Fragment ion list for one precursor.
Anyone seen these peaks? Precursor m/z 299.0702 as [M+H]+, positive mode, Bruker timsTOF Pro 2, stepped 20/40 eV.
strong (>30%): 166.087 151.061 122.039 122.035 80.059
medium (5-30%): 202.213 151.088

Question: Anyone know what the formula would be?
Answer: C12H14N2O5S
Question: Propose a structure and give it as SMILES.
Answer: COc1cccc(S(=O)(=O)Nc2cnoc2C)c1OC
